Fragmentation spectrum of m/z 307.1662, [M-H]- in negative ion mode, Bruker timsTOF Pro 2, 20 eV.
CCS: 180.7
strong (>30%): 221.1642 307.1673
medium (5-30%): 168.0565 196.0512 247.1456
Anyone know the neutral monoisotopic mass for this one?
308.1736
Formula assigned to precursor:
C16H23N2O4-
Major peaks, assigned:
247.1456 C14H19N2O2-, 221.1642 C13H21N2O-
Which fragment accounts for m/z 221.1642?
C13H21N2O-
Mass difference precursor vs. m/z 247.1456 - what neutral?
C2H4O2
Molecular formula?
C16H24N2O4
Degrees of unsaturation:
6
Q: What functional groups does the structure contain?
amide; tertiary amine
Give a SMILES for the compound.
NC(=O)CN(CCC1CCCCC1)Cc1cc(=O)c(O)co1
